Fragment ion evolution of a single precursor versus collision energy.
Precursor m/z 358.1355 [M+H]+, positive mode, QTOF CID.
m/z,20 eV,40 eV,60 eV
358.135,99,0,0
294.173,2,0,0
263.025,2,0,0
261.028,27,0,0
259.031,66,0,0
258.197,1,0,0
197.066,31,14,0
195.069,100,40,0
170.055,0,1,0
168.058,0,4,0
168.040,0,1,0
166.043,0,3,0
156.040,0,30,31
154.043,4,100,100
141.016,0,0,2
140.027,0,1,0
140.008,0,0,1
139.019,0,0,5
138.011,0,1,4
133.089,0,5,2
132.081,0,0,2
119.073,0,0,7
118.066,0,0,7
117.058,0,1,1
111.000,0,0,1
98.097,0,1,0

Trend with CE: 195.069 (C10H12ClN2+) dominant early, 154.043 (C6H8N3S+) dominant late.
{"fragments": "259.031 C10H12ClN2O2S+, 195.069 C10H12ClN2+, 154.043 C6H8N3S+", "formula": "C16H24ClN3O2S", "smiles": "CC1CCN(S(=O)(=O)N2CCN(c3ccc(Cl)cc3)CC2)CC1"}
